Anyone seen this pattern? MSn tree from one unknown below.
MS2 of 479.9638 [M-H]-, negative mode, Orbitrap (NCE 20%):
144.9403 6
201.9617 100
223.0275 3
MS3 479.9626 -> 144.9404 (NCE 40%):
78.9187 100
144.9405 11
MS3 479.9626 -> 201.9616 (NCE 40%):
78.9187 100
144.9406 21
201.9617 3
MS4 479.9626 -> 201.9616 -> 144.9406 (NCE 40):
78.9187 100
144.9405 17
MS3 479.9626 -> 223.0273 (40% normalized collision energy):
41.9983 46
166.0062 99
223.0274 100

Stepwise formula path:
C18H13BrCl2N5O2- -(C15H11Cl2N3O2)-> C3H2BrN2-
C18H13BrCl2N5O2- -(C8H5BrClN3)-> C10H8ClN2O2-
{"formula": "C18H14BrCl2N5O2", "smiles": "CNC(=O)c1cc(Cl)cc(C)c1NC(=O)c1cc(Br)nn1-c1ncccc1Cl", "name": "Chlorantraniliprole"}
